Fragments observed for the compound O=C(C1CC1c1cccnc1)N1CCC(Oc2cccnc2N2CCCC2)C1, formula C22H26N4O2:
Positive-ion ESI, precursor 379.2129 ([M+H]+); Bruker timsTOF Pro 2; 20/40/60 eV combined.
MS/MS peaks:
-----
91.055 = 4 = C7H7+
117.058 = 4 = C8H7N+
118.066 = 14 = C8H8N+
123.056 = 23 = C6H7N2O+
146.061 = 13 = C9H8NO+
163.088 = 15 = C9H11N2O+
165.103 = 69 = C9H13N2O+
379.213 = 100 = C22H27N4O2+
-----
Collision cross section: 189.6
